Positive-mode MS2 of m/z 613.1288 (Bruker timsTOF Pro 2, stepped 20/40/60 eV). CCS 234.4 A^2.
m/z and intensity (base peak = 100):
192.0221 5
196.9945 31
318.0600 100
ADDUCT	[2M+Na]+
FORMULA	C14H17NO2S2
PRECURSOR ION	C28H34N2NaO4S4+
SMILES	CCc1nc(CS(=O)Cc2cccc(OC)c2)cs1
